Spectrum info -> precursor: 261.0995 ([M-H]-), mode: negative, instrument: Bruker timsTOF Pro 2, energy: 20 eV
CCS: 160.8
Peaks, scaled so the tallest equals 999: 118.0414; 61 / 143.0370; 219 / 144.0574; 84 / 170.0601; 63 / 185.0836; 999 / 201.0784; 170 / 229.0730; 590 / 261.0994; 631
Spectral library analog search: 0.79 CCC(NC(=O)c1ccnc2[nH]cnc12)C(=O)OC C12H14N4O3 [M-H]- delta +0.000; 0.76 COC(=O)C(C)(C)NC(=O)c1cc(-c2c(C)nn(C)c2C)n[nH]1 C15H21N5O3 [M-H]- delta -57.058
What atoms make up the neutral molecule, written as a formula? C12H14N4O3
Precursor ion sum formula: C12H13N4O3-
Degrees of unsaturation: 8
What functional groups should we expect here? ester, amide, methoxy, pyridine, imidazole
Output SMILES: COC(=O)C(C)(C)NC(=O)c1ccnc2[nH]cnc12
Common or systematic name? methyl 2-({3H-imidazo[4,5-b]pyridin-7-yl}formamido)-2-methylpropanoate
